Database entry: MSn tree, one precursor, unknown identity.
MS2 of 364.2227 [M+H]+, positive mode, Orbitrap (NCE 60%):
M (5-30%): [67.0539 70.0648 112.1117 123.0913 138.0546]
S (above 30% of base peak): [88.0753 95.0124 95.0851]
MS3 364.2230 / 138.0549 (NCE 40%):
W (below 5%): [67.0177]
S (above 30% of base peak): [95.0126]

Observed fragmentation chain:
C19H30N3O4+, minus C12H22N2O2 gives C7H8NO2+
formula: C19H29N3O4
smiles: CC(NC(=O)c1ccoc1)C(=O)NCC1(N2CCOCC2)CCCCC1
